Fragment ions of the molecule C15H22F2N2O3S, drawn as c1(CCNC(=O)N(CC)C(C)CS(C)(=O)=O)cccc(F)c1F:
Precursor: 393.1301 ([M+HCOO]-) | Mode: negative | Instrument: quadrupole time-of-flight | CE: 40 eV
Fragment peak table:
above 30% of base peak: 87.056, 127.036, 136.057. 5-30%: 119.017, 227.100. below 5%: 99.056, 103.993, 134.040.
CCS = 184.3
